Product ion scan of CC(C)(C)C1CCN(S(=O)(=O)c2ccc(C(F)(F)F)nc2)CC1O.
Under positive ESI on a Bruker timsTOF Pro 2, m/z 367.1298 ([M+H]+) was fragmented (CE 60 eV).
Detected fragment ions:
- above 30% of base peak: 101.020; 127.023; 128.031 [C6H4F2N+]; 136.037; 146.022 [C6H3F3N+]; 147.029
- 5-30%: 75.005; 82.066 [C5H8N+]; 100.076 [C5H10NO+]; 110.097 [C7H12N+]; 116.031; 123.105 [C8H13N+]; 135.029; 138.128 [C9H16N+]; 144.026; 164.032
CCS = 179.6
